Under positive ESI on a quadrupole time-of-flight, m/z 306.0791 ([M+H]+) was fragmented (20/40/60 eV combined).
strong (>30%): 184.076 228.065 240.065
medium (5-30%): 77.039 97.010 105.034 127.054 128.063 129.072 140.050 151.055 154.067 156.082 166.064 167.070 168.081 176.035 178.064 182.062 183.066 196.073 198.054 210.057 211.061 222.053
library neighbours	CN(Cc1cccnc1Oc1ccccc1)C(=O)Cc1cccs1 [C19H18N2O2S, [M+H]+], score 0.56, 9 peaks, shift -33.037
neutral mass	305.0722
candidate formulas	C8H10ClF2N9 (+0.8 ppm), C15H15NO4S (-1.2 ppm), C8H12F5N5S (-5.0 ppm), C7H14ClF2N5O4 (+5.2 ppm), C11H11N7O2S (+7.6 ppm); 53 CHNOPSFCl formulas within 10 ppm
formula	C15H15NO4S
fragments	176.035 C9H6NO3+; 105.034 C7H5O+; 97.010 C5H5S+
groups	carboxylic acid; amide; methoxy; benzene ring; thiophene
smiles	N(C(=O)Cc1cccs1)c1cc(COC)cc(C(=O)O)c1
